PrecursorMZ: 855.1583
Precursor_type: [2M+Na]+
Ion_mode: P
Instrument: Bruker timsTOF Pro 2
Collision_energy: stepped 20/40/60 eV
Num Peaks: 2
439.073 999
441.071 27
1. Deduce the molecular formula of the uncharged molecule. C23H16N2O4S
2. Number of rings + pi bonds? 17
